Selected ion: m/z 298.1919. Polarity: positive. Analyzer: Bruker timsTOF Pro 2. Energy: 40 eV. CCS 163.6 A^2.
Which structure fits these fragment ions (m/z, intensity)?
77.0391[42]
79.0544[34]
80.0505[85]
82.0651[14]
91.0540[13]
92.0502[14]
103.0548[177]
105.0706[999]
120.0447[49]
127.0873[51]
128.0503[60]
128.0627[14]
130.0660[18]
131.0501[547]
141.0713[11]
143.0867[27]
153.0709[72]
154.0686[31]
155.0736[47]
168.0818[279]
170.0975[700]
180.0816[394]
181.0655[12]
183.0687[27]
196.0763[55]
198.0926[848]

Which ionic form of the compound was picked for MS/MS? [M+H]+. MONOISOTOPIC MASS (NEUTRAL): 297.1841. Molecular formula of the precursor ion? C18H24N3O+. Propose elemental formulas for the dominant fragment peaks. 198.0926 C13H12NO+; 170.0975 C12H12N+; 105.0706 C8H9+. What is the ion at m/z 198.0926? C13H12NO+. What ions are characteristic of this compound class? 77.0391 = phenyl. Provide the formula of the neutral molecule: C18H23N3O. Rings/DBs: 9. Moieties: amide; primary amine; benzene ring; pyrrolidine. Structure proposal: NCC1CCN(C(=O)c2cccn2CCc2ccccc2)C1.
